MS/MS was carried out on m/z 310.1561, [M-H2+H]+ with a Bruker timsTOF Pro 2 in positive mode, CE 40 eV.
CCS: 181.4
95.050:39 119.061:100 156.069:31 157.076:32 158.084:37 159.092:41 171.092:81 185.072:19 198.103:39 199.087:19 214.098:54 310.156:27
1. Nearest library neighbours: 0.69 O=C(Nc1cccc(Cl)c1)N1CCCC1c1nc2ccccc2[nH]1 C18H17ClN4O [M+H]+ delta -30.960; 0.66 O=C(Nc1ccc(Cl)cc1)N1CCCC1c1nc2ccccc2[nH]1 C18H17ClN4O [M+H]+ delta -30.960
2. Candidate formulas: C18H21N3O2 (+3.5 ppm), C10H26ClN7S (-4.6 ppm), C13H27FNO4P (-5.5 ppm); 26 CHNOPSFCl formulas within 10 ppm
3. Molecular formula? C18H21N3O2
4. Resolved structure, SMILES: CC(O)(C(=O)N1CC=C(c2ccnc3[nH]ccc23)CC1)C1CC1
